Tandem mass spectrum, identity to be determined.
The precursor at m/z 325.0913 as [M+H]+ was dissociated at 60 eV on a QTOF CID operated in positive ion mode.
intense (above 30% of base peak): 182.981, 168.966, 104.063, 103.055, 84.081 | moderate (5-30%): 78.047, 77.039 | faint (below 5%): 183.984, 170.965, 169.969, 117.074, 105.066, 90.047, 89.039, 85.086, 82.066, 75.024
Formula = C15H21BrN2O
Smiles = CC(CC(=O)N1CCCC1CN)c1ccccc1Br
